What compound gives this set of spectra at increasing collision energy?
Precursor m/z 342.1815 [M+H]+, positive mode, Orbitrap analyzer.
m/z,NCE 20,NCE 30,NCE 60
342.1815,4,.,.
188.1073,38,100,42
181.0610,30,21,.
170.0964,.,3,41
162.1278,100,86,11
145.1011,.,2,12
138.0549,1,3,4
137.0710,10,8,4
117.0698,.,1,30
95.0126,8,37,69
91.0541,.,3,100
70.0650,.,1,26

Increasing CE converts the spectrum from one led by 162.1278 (C11H16N+) to one led by 91.0541 (C7H7+).
Which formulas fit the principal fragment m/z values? 188.1073 C12H14NO+, 181.0610 C8H9N2O3+, 170.0964 C12H12N+, 162.1278 C11H16N+, 145.1011 C11H13+, 117.0698 C9H9+, 95.0126 C5H3O2+, 91.0541 C7H7+. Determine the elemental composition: C19H23N3O3. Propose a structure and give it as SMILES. O=C(NCCNC(=O)N1CCCC1Cc1ccccc1)c1ccco1.
